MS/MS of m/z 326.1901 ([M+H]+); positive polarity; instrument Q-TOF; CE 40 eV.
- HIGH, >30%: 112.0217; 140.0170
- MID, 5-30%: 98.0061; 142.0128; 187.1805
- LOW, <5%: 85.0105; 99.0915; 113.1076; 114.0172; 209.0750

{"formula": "C16H27N3O2S", "smiles": "CC(C)(C)C(O)CN1CCN(C(=O)CCc2cscn2)CC1"}
